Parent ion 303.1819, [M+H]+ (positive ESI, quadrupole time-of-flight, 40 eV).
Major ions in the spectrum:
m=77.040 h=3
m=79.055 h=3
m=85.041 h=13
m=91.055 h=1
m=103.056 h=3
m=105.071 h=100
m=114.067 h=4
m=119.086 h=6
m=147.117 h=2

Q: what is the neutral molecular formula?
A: C16H22N4O2
Q: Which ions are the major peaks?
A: 119.086 C9H11+, 114.067 C4H8N3O+, 105.071 C8H9+, 85.041 C3H5N2O+
Q: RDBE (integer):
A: 8
Q: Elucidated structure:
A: Cc1noc(CNC(=O)NCc2ccccc2CC(C)C)n1
